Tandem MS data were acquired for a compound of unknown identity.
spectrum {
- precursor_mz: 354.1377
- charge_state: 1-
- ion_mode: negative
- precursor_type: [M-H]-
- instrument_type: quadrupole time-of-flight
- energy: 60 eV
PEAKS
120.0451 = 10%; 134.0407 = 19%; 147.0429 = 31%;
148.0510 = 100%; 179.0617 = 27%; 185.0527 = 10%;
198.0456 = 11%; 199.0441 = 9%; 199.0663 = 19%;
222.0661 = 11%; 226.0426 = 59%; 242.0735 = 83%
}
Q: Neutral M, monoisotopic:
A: 355.1445
Q: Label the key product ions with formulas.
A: 185.0527 C11H6FN2-, 179.0617 C12H7N2-, 148.0510 C7H6N3O-
Q: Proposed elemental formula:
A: C18H18FN5O2
Q: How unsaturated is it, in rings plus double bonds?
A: 12
Q: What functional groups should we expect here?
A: amide; benzene ring; pyrazole; aryl fluoride
Q: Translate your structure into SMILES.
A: Cc1nn(-c2ccc(F)cc2)c(C)c1C(=O)NCc1nc(C2CC2)no1
